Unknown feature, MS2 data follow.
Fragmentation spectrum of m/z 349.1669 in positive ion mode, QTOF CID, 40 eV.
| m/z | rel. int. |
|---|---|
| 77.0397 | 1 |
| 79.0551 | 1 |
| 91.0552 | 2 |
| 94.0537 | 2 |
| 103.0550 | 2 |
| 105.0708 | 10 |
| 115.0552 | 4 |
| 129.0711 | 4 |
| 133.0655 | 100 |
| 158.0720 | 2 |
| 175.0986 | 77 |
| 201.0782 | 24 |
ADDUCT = [M+H]+
NEUTRAL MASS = 348.1586
PRECURSOR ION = C20H21N4O2+
FRAGMENTS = 201.0782 C10H9N4O+; 175.0986 C9H11N4+; 133.0655 C9H9O+; 129.0711 C10H9+; 105.0708 C8H9+
FORMULA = C20H20N4O2
GROUPS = amide, benzene ring, pyridine, pyrazole
SMILES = Cc1cc(NC(=O)CC2OCCc3ccccc32)n(-c2ccccn2)n1
